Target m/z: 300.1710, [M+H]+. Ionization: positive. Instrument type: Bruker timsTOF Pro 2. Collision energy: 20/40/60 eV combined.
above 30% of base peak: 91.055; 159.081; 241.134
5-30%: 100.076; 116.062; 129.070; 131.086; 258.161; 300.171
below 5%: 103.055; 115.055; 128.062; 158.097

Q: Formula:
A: C17H21N3O2
Q: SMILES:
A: CC(=O)NC(C)(C)c1noc(-c2ccc3c(c2)CCCC3)n1
Q: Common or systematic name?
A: N-{2-[5-(5,6,7,8-tetrahydronaphthalen-2-yl)-1,2,4-oxadiazol-3-yl]propan-2-yl}acetamide
